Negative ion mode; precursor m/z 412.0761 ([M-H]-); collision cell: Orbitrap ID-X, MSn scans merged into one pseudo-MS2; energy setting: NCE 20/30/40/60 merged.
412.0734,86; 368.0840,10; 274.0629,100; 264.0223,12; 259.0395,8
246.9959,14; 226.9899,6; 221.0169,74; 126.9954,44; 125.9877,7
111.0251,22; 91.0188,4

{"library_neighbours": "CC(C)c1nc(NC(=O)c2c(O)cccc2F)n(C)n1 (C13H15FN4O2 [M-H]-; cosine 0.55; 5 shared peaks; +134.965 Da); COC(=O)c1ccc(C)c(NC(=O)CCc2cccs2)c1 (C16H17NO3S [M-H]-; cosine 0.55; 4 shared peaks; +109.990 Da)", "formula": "C22H17ClFNO4", "fragments": "274.0629 C15H13ClNO2-; 126.9954 C6H4ClO-; 111.0251 C6H4FO-", "class": "Benzenoids > Benzene and substituted derivatives > Benzoic acids and derivatives", "smiles": "CC(NC(=O)c1cc(Cl)ccc1Oc1ccc(F)cc1)c1ccc(C(=O)O)cc1"}
